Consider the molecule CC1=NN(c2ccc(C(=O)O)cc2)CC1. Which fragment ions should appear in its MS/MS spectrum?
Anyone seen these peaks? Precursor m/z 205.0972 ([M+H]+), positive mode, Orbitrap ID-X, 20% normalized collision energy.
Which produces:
mz	205.0970	58.0650	187.0869	164.0708	161.1075	148.0394	120.0807	42.0338	144.0808	133.0761	104.0494	160.0996	146.0840	133.0886	146.0602
Intensity	100	86	65	35	23	17	14	7	6	5	4	4	3	3	3
